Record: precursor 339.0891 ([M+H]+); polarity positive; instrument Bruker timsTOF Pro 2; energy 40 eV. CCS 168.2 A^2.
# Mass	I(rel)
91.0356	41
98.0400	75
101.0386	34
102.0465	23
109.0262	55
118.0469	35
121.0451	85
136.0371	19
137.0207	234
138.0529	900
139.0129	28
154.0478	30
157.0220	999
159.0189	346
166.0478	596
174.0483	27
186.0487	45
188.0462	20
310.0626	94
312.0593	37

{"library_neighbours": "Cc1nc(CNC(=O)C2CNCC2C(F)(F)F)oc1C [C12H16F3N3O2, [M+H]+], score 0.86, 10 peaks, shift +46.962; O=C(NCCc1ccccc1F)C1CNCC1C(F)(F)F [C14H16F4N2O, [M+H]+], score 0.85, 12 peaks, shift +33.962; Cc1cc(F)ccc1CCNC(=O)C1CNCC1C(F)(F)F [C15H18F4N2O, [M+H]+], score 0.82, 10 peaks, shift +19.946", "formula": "C14H15ClF4N2O", "precursor_ion": "C14H16ClF4N2O+", "fragments": "166.0478 C6H7F3NO+; 157.0220 C8H7ClF+; 138.0529 C5H7F3N+", "name": "(3S,4S)-N-[2-(2-chloro-4-fluorophenyl)ethyl]-4-(trifluoromethyl)pyrrolidine-3-carboxamide", "smiles": "O=C(NCCc1ccc(F)cc1Cl)C1CNCC1C(F)(F)F"}
